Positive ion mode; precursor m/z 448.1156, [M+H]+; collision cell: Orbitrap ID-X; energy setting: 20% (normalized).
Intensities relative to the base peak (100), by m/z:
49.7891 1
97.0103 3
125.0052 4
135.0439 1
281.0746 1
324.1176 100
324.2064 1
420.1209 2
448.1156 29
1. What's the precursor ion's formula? C21H23FN3O3S2+
2. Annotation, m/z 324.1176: C15H19FN3O2S+
3. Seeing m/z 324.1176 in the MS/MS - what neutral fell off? C6H4OS
4. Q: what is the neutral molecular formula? C21H22FN3O3S2
5. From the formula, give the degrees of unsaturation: 12
6. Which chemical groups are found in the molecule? amide; sulfonamide; benzene ring; thiophene; aryl fluoride
7. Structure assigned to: 1-{4-[5-(4-FLUOROPHENYL)-4-METHYL-1,1-DIOXIDO-3-ISOTHIAZOLYL]-1,4-DIAZEPAN-1-YL}-2-(3-THIENYL)ETHANONE
8. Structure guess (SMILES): C1CCN(C(=O)Cc2ccsc2)CCN1C1=NS(=O)(=O)C(c2ccc(F)cc2)=C1C
